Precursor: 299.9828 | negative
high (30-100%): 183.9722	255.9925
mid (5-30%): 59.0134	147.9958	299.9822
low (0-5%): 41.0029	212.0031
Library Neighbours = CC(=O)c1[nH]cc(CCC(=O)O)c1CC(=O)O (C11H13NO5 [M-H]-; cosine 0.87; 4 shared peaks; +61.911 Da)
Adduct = [M-H]-
Candidate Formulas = C6H10Cl2N5O3P (+0.8 ppm), C12H9Cl2NO4 (-2.6 ppm), C10H7NO8S (+2.8 ppm), C11H9ClFN3S2 (-3.2 ppm); 25 CHNOPSFCl formulas within 5 ppm
Formula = C12H9Cl2NO4
Precursor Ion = C12H8Cl2NO4-
Fragments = 255.9925 C11H8Cl2NO2-, 183.9722 C8H4Cl2N-, 59.0134 C2H3O2-
Diagnostic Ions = 59.0134 = acetate or sugar cross-ring ion
Smiles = c1(Cl)cc(Cl)c2c(CCC(=O)O)c(C(=O)O)[nH]c2c1
Instrument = Orbitrap ID-X
Collision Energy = NCE 15/20/60 merged
